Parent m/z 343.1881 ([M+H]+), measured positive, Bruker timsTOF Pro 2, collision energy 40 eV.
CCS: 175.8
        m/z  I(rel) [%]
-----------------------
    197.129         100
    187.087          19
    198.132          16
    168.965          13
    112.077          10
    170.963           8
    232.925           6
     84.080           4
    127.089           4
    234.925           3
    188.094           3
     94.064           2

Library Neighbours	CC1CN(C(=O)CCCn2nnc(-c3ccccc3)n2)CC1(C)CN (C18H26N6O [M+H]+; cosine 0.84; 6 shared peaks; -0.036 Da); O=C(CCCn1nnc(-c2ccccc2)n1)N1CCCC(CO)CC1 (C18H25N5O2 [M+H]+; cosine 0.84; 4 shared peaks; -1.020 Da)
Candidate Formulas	C17H22N6O2 (+1.2 ppm), C16H26N2O6 (+5.1 ppm), C18H31O2PS (+7.6 ppm), C16H29F3O2S (-9.4 ppm); 44 CHNOPSFCl formulas within 10 ppm
Formula	C17H22N6O2
Diagnostic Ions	84.080 = tetrahydropyridinium (piperidine type)
Smiles	O=C(CCCn1nnc(-c2ccccc2)n1)N1CCCC(C(N)=O)C1
